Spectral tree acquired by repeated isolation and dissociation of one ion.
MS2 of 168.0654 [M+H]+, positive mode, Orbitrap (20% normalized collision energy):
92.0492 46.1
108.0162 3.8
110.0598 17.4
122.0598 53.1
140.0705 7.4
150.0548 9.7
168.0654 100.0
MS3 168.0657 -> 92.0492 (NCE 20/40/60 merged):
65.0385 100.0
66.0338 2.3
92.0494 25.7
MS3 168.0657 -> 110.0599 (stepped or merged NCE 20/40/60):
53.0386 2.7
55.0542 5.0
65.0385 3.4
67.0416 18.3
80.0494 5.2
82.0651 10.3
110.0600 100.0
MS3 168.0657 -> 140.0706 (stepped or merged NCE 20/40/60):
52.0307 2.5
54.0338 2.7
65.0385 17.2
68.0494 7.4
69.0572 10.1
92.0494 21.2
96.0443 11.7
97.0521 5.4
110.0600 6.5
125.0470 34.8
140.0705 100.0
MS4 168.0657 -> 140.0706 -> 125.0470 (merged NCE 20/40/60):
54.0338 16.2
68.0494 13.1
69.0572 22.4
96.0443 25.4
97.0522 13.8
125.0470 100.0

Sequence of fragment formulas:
C8H10NO3+ -(C2H4O3)-> C6H6N+
C8H10NO3+ -(C2H2O2)-> C6H8NO+
C8H10NO3+ -(CO)-> C7H10NO2+ -(CH3)-> C6H7NO2+
{"formula": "C8H9NO3", "smiles": "COc1cc(C)cnc1C(=O)O"}
